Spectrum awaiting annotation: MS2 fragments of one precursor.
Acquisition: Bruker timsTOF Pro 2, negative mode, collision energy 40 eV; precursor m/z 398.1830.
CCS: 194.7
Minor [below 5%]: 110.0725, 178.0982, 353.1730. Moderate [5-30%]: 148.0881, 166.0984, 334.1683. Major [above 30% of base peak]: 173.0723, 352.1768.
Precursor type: [M+HCOO]-. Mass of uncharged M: 353.1852. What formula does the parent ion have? C20H24N5O4-. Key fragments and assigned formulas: 352.1768 C19H22N5O2-; 334.1683 C19H20N5O-; 173.0723 C10H9N2O-. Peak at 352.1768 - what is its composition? C19H22N5O2-. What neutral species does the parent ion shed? CH2O2 (formic acid from the adduct) to 352.1768. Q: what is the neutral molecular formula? C19H23N5O2. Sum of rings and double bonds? 11. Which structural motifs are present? amide, alcohol, benzene ring, indole. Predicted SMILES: c1(C(=O)NCC2CC(c3nncn3C)CC2O)ccc2ccn(C)c2c1.
